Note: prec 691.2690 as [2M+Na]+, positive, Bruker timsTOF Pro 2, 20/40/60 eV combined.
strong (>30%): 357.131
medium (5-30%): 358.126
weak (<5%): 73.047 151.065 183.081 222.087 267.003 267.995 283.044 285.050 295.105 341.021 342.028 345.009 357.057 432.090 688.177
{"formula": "C17H17F3N4", "smiles": "Cc1cc(C)n2cc(CNc3ccccc3CC(F)(F)F)nc2n1"}
